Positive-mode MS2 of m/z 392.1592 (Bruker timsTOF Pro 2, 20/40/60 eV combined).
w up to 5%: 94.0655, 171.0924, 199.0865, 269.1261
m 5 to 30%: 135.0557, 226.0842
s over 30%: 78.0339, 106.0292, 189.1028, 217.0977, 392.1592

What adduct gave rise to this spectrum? [M+H]+
Uncharged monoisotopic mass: 391.1508
Ion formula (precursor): C20H21F3N3O2+
Which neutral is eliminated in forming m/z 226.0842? C8H10N2O2
Chemical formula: C20H20F3N3O2
Count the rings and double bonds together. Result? 11
Write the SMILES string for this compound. O=C(Nc1ccc(CC(F)(F)F)cc1)C1CCN(C(=O)c2ccccn2)CC1
